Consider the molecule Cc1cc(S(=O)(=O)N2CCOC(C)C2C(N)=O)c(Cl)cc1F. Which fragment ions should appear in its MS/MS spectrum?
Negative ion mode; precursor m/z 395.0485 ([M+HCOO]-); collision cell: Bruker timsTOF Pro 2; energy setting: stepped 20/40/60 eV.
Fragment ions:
faint: 213.998 [C8H5FNO3S-] 249.109 | moderate: 150.036 213.015 285.081 | intense: 313.067 [C13H14FN2O4S-]
CCS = 174.3
